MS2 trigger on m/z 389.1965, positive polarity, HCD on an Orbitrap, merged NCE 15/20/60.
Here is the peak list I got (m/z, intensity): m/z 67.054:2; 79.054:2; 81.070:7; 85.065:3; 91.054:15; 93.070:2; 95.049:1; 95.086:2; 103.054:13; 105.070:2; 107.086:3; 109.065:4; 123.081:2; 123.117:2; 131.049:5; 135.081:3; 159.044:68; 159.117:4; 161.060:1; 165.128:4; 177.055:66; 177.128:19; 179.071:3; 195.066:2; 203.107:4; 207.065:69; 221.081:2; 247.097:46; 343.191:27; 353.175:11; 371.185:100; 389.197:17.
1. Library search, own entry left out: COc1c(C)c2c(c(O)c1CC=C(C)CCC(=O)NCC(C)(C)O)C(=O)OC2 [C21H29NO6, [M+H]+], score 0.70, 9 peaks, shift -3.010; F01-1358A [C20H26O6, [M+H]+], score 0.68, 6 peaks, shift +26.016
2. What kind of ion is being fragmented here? [M+H]+
3. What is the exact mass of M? 388.1886
4. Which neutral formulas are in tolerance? C13H30FN4O6P (+1.3 ppm), C22H28O6 (+1.6 ppm), C15H26ClFN8O (-2.5 ppm), C17H29ClF4N2O (-3.2 ppm); 46 CHNOPSFCl formulas within 5 ppm
5. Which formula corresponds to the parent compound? C22H28O6
6. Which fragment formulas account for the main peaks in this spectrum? 371.185 C22H27O5+, 207.065 C11H11O4+, 159.044 C10H7O2+
7. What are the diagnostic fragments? 91.054 = benzyl/tropylium
8. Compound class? Prenol lipids / Terpene lactones
9. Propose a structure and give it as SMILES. COc1c(C)c2c(c(O)c1CC=C(C)CCC=C(C)CCC(=O)O)C(=O)OC2
10. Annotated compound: Mycophenolic acid IV
